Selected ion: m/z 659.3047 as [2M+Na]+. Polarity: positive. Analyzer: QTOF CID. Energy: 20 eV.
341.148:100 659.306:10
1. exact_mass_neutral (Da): 318.1580
2. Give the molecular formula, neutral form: C17H22N2O4
3. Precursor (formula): C34H44N4NaO8+
